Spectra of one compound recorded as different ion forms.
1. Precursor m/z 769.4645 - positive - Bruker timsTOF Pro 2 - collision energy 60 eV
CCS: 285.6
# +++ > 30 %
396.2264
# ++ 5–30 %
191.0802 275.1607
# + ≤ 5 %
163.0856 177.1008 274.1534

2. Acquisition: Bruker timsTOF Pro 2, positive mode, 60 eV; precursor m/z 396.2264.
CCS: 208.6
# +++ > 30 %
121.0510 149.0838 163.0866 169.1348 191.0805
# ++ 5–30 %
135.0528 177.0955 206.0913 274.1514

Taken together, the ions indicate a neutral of 373.2376 from 769.4645 as [2M+Na]+, 373.2372 from 396.2264 as [M+Na]+.
Formula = C21H31N3O3
Fragments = from the [2M+Na]+ precursor, 396.2264 C21H31N3NaO3+, 191.0802 C8H12N2NaO2+, 177.1008 C8H14N2NaO+
Smiles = Cc1cccc(C)c1OC1CCN(C(=O)NC(C)CN2CCCC2=O)CC1
